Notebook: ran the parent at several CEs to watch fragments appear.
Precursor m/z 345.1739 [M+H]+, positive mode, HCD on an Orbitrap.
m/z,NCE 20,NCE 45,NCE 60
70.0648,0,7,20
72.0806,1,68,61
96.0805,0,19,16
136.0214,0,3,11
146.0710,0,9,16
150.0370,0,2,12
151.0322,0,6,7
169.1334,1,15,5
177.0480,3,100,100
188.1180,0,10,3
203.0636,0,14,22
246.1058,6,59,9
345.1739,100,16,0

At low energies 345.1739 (C18H25N4OS+) dominates the spectrum; 177.0480 (C9H9N2S+) does so at high energies.
1. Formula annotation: C18H24N4OS
2. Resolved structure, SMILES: CC(C)N1CCC(N2CCN(c3nc4ccccc4s3)CC2)C1=O
3. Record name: 3-[4-(1,3-benzothiazol-2-yl)piperazin-1-yl]-1-(propan-2-yl)pyrrolidin-2-one
